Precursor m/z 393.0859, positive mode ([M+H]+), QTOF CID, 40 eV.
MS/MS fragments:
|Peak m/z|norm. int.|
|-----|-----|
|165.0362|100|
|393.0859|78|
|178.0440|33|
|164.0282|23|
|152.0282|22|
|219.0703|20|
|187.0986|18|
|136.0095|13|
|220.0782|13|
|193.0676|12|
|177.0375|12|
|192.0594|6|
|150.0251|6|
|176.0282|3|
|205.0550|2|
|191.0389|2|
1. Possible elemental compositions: C17H17FN4O2S2 (+2.4 ppm), C12H19ClF2N2O8 (-3.0 ppm), C16H14ClFN6O3 (-3.5 ppm), C9H19ClF5N4O3P (-4.4 ppm), C22H17ClN2OS (+9.2 ppm); 204 CHNOPSFCl formulas within 10 ppm
2. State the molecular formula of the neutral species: C17H17FN4O2S2
3. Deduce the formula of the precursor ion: C17H18FN4O2S2+
4. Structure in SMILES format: Cc1ccc(F)c(S(=O)(=O)N2CCN(c3ncnc4ccsc34)CC2)c1
5. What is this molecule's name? 1-(2-fluoro-5-methylbenzenesulfonyl)-4-{thieno[3,2-d]pyrimidin-4-yl}piperazine
